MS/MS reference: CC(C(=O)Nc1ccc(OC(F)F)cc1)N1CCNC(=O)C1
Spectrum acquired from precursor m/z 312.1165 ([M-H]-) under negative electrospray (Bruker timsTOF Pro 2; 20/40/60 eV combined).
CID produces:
intense, > 30 %: 108.0461, 118.0298 [C7H4NO-], 262.1201 [C13H16N3O3-], 312.1168 [C14H16F2N3O3-]. moderate, 5–30 %: 107.0381 [C6H5NO-], 153.0673 [C7H9N2O2-]. faint, ≤ 5 %: 84.0470 [C4H6NO-], 90.0359.
CCS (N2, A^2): 168.3
